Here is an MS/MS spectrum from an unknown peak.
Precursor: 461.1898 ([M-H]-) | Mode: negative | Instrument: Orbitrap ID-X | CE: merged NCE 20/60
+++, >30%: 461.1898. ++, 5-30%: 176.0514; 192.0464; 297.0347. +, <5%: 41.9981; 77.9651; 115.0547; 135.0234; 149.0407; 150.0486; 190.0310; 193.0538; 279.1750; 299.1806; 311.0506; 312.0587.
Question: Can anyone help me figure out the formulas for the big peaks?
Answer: 192.0464 C10H7FNO2-, 176.0514 C10H7FNO-, 77.9651 NO2S-, 41.9981 CNO-
Question: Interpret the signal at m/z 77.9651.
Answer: NO2S-
Question: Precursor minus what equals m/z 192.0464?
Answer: C14H23NO2S
Question: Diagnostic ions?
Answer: 41.9981 = cyanate
Question: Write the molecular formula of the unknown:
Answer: C24H31FN2O4S
Question: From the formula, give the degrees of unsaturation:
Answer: 10
Question: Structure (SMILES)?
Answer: O=C(NS(=O)(=O)N1CCC1)c1cc(C2CC2)c(OCC23CC4CC(CC(C4)C2)C3)cc1F
